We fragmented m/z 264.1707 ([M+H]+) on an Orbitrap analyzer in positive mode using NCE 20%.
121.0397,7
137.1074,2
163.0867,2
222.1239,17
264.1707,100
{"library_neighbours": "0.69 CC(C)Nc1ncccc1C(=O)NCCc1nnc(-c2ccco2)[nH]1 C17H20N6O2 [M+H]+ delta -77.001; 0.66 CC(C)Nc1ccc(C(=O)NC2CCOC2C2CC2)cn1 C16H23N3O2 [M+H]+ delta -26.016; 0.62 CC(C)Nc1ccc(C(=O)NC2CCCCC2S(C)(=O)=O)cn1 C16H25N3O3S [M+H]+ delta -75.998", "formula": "C14H21N3O2", "precursor_ion": "C14H22N3O2+", "fragments": "222.1239 C11H16N3O2+, 121.0397 C6H5N2O+", "neutral_losses": "C3H6 (propene) to 222.1239", "smiles": "CC(C)Nc1ccc(C(=O)NC2(C)CCOC2)cn1"}
